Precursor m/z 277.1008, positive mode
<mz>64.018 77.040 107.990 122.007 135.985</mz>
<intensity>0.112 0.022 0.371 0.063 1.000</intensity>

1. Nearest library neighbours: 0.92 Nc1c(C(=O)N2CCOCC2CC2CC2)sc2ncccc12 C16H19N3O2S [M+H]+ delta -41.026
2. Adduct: [M+H]+
3. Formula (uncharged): C14H16N2O2S
4. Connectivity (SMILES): C1CC1C1CN(C(=O)c2ccc(C#N)s2)CC(C)O1
5. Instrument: Bruker timsTOF Pro 2
6. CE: 60 eV
7. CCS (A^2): 167.0
